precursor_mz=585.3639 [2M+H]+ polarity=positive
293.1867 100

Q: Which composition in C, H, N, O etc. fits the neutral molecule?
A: C16H24N2O3
Q: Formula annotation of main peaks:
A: 293.1867 C16H25N2O3+
Q: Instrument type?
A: Bruker timsTOF Pro 2
Q: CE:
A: 20 eV
Q: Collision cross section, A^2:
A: 252.0
